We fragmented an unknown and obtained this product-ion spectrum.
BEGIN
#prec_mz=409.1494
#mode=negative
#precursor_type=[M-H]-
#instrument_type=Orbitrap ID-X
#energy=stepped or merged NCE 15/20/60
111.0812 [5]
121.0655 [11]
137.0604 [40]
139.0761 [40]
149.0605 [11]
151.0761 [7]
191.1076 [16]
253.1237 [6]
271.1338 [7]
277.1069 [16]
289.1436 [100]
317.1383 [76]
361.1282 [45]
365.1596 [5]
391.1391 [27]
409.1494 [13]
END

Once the [M-H]- adduct is accounted for, M = 409.1494 + 1.0073 = 410.1567 Da.
Even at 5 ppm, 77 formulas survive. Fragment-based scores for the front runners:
C14H27N4O8P +0.1 ppm, 100%
C19H21F3N4O3 +0.2 ppm, 100%
C20H26O9 -2.5 ppm, 100%
Parsimony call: C20H26O9 (-2.5 ppm, RDBE 8) beats C14H27N4O8P, which covers the fragments equally but needs more heteroatom kinds.
Sub-formulas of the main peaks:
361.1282 C19H21O7-, loss of CH4O2
317.1383 C18H21O5-, loss of C2H4O4
289.1436 C17H21O4-, loss of C3H4O5
139.0761 C8H11O2-, loss of C12H14O7
137.0604 C8H9O2-, loss of C12H16O7
Putative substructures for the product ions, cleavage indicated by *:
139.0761 *C1C(C)=CC(=O)C(O)C1(*)C
137.0604 *C1C(C)=CC(=O)C(O)C1(*)C
source_family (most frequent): Simaroubaceae
Hit: 13,21-dihydroeurycomanone, C20H26O9, CC1=CC(=O)C(O)C2(C)C1CC1OC(=O)C(O)C3(O)C(C)C(O)C4(O)OCC13C42
